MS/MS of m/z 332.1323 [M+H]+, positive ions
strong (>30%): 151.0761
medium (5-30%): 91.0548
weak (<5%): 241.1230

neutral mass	331.1242
candidate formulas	C18H21NO3S (+2.4 ppm), C12H22N5O2PS (+5.6 ppm), C11H21F3N3O3P (-6.8 ppm), C10H20ClF2N5O3 (+8.3 ppm); 54 CHNOPSFCl formulas within 10 ppm
formula	C18H21NO3S
smiles	N(Cc1ccc(OC)c(OC)c1)C(=O)CSCc1ccccc1
name	2-(benzylsulfanyl)-N-[(3,4-dimethoxyphenyl)methyl]acetamide
instrument	Bruker timsTOF Pro 2
collision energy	20 eV
ccs	176.6
